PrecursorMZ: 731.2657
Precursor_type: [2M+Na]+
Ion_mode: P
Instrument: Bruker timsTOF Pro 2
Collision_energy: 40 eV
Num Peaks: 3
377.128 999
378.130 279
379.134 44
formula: C20H19FN2O3
fragments: 377.128 C20H19FN2NaO3+
rdbe: 12
